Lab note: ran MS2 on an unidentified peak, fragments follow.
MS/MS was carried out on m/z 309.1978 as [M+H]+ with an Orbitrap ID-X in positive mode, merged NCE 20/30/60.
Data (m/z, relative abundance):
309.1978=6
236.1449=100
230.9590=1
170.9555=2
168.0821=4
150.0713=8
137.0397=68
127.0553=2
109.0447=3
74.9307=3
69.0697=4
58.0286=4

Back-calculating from [M+H]+, 309.1978 - 1.0073 yields a neutral mass of 308.1905 Da.
Candidates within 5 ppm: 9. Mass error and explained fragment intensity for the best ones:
C17H25FN2O2 +1.7 ppm, 97%
C14H26F2N2O3 -2.0 ppm, 4%
C12H26ClFN6 +4.5 ppm, 89%
C9H24N8O4 -5.0 ppm, 4%
Result: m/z 58.0286 explained (C2H4NO+, C17H25FN2O2); not explained (C12H26ClFN6).
Preferred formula C17H25FN2O2 -- +1.7 ppm, RDBE 6, strongest fragment support.
Fragment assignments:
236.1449 C14H19FNO+, loss of C3H7NO
168.0821 C9H11FNO+, loss of C8H15NO
150.0713 C9H9FN+, loss of C8H17NO2
137.0397 C8H6FO+, loss of C9H20N2O
69.0697 C5H9+, loss of C12H17FN2O2
58.0286 C2H4NO+, loss of C15H22FNO
Structural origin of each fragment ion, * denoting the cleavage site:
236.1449 *CC(C(C)C)N(C)C(=O)c1ccc(F)c(C)c1
168.0821 *N(C)C(=O)c1ccc(F)c(C)c1
137.0397 *C(=O)c1ccc(F)c(C)c1
69.0697 *CC(*)C(C)C
Top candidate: CCR2 antagonist 3, C17H25FN2O2, SMILES Cc1cc(C(=O)N(C)C(CN2CC(O)C2)C(C)C)ccc1F
Isomers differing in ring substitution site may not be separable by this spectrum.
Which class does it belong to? Benzenoids > Benzene and substituted derivatives > Toluenes
